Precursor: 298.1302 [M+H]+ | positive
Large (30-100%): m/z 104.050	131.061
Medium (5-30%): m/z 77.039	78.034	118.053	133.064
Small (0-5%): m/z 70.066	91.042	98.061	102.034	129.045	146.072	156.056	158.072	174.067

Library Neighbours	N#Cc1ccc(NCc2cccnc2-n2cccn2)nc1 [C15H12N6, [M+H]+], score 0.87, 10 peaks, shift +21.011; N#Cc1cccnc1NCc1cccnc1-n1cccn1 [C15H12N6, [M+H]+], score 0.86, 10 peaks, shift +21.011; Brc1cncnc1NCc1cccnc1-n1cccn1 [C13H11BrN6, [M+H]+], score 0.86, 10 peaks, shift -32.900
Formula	C15H15N5O2
Precursor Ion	C15H16N5O2+
Fragments	131.061 C8H7N2+; 118.053 C7H6N2+; 98.061 C5H8NO+; 78.034 C5H4N+
Rdbe	11
Groups	lactam; pyridine
Smiles	CN1CC(c2nc(Cc3c[nH]c4ncccc34)no2)CC1=O
Name	1-methyl-4-[3-({1H-pyrrolo[2,3-b]pyridin-3-yl}methyl)-1,2,4-oxadiazol-5-yl]pyrrolidin-2-one
Instrument	Bruker timsTOF Pro 2
Collision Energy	60 eV
Ccs	167.5
